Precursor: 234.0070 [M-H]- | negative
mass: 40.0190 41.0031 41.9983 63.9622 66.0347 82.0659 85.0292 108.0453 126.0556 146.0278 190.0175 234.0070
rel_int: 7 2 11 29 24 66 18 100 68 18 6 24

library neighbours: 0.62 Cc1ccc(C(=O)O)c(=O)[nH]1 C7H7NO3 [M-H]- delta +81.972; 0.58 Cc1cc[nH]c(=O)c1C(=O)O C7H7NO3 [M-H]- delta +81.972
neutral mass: 235.0151
formula: C7H9NO6S
fragments: 126.0556 C6H8NO2-; 108.0453 C6H6NO-; 82.0659 C5H8N-
smiles: NC1(C(=O)O)CS(=O)(=O)C2C(C(=O)O)C21
instrument: Orbitrap ID-X, MSn scans merged into one pseudo-MS2
collision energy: merged NCE 15/20/40/60
